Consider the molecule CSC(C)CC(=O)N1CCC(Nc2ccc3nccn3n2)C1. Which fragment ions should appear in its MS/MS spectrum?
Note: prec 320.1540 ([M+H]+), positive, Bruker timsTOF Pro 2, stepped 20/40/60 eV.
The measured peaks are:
**strong (over 30%)** 320.156 [C15H22N5OS+]
**medium (5 to 30%)** 204.125 [C10H14N5+] 135.067 [C6H7N4+] 161.083 [C8H9N4+] 230.105 [C11H12N5O+] 120.056 [C6H6N3+] 272.152 [C14H18N5O+]
**weak (up to 5%)** 134.061 [C8H8NO+] 202.110 [C10H12N5+] 159.067 [C8H7N4+] 173.083 [C9H9N4+] 187.099 [C10H11N4+]
CCS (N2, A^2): 175.3
